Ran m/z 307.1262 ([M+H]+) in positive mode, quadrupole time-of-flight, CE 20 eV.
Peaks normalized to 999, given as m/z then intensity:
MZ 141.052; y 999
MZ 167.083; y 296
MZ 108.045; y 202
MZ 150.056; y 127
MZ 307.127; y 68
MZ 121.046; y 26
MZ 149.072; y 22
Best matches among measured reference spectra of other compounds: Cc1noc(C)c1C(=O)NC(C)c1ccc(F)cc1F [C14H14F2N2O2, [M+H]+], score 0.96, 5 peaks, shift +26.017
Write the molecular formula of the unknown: C16H16F2N2O2
Connectivity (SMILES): Cc1onc(C2CC2)c1C(=O)NC(C)c1ccc(F)cc1F
